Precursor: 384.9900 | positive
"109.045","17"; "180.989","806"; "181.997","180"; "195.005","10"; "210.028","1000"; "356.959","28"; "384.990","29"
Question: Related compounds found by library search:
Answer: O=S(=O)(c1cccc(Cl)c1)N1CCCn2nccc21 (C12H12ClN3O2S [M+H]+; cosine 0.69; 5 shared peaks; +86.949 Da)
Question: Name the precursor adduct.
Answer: [M+H]+
Question: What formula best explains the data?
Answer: C15H13ClN2O2S3
Question: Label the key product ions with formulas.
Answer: 210.028 C9H10N2S2+, 181.997 C7H6N2S2+, 180.989 C7H5N2S2+
Question: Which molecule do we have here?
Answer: 2-CHLORO-N-[2-(ETHYLSULFANYL)-1,3-BENZOTHIAZOL-6-YL]BENZENE-1-SULFONAMIDE
Question: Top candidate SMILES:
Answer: CCSc1nc2ccc(NS(=O)(=O)c3ccccc3Cl)cc2s1
Question: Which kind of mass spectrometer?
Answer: Orbitrap ID-X
Question: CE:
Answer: NCE 45%
